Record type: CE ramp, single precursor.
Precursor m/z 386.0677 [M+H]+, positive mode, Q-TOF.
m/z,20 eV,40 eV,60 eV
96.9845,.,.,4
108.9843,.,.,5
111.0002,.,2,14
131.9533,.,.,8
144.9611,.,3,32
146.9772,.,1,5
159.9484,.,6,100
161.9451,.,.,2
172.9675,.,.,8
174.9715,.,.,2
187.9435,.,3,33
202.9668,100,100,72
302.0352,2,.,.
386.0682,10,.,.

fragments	202.9668 C8H5Cl2O2+; 144.9611 C6H3Cl2+; 111.0002 C6H4Cl+
formula	C16H17Cl2N3O4
smiles	COc1cc(Cl)c(Cl)cc1C(=O)N1CC(OC)CC1c1nc(C)no1
